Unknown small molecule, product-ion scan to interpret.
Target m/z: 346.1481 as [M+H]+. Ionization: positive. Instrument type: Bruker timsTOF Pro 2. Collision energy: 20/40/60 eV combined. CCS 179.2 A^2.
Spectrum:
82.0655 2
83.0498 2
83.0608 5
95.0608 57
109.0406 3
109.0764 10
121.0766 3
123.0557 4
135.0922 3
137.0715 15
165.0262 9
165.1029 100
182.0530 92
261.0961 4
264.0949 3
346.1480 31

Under [M+H]+, neutral M equals 346.1481 - 1.0073 = 345.1408 Da.
Mass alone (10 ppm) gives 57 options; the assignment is C17H17F2N5O, error +2.0 ppm, RDBE 11.
Assigned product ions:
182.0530 C8H6F2N3+, loss of C9H12N2O
165.1029 C9H13N2O+, loss of C8H5F2N3
165.0262 C8H3F2N2+, loss of C9H15N3O
137.0715 C7H9N2O+, loss of C10H9F2N3
109.0764 C6H9N2+, loss of C11H9F2N3O
95.0608 C5H7N2+, loss of C12H11F2N3O
83.0608 C4H7N2+, loss of C13H11F2N3O
Substructures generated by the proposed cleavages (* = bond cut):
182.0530 *Nc1ncnc2cc(F)c(F)cc12
165.1029 *C1CCCOC1c1cnn(C)c1
165.0262 *c1ncnc2cc(F)c(F)cc12
137.0715 *CCOC(*)c1cnn(C)c1
The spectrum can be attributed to 6,7-difluoro-N-[(2R,3S)-2-(1-methyl-1H-pyrazol-4-yl)oxan-3-yl]quinazolin-4-amine, C17H17F2N5O, c1(F)cc2c(NC3CCCOC3c3cnn(C)c3)ncnc2cc1F.
